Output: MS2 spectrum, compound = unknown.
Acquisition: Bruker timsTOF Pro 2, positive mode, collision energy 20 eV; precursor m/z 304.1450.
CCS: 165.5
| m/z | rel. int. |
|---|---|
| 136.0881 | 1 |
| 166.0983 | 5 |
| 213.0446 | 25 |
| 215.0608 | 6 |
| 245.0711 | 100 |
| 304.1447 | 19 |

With [M+H]+ as the ion type, we get M = 304.1450 - 1.0073 = 303.1377.
Formula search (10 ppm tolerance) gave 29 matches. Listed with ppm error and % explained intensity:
C17H22NO2P -3.6 ppm, 100%
C11H21N5O3S +4.0 ppm, 100%
C9H23FN3O5P +5.9 ppm, 100%
Candidates C11H21N5O3S and C17H22NO2P explain the spectrum equally; C11H21N5O3S is correct (+4.0 ppm, RDBE 4).
Fragment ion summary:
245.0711 C8H13N4O3S+, loss of C3H9N
215.0608 C7H11N4O2S+, loss of C4H11NO
213.0446 C7H9N4O2S+, loss of C4H13NO
166.0983 C8H12N3O+, loss of C3H10N2O2S
Each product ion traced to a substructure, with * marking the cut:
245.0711 *S(=O)(=O)NC1CCCn2nc(COC)nc21
215.0608 *Cc1nc2n(n1)CCCC2NS(*)(=O)=O
213.0446 *Cc1nc2n(n1)CCCC2NS(*)(=O)=O
166.0983 *C1CCCn2nc(COC)nc21
Structure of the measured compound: ethyl({[2-(methoxymethyl)-5H,6H,7H,8H-[1,2,4]triazolo[1,5-a]pyridin-8-yl]sulfamoyl})methylamine, C11H21N5O3S, CCN(C)S(=O)(=O)NC1CCCn2nc(COC)nc21.
Why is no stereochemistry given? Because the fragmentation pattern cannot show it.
